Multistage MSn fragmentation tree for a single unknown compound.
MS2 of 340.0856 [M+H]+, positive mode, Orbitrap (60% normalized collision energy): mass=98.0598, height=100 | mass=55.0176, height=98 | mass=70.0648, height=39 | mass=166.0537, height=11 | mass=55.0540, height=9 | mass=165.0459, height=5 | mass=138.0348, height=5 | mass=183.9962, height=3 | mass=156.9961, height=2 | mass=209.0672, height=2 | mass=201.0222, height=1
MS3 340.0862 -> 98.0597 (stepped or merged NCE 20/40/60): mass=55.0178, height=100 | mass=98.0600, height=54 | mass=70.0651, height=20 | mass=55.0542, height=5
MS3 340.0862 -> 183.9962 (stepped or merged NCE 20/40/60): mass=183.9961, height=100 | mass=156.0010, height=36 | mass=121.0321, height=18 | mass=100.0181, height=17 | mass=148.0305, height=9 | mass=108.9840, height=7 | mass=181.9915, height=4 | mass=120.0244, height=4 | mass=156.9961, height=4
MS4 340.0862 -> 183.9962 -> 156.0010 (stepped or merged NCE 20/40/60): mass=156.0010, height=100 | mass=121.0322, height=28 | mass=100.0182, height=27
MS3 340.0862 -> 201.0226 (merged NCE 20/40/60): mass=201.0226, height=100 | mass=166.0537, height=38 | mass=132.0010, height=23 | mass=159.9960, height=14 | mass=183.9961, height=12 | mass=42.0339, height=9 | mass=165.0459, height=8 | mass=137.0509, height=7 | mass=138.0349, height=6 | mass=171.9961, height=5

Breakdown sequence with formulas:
C15H16ClFN3O3+ -(C10H8ClFN2O2)-> C5H8NO+
C15H16ClFN3O3+ -(C7H9NO2)-> C8H7ClFN2O+
{"formula": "C15H15ClFN3O3", "smiles": "O=C1CCCC(Cc2nc(COc3ccc(Cl)c(F)c3)no2)N1"}
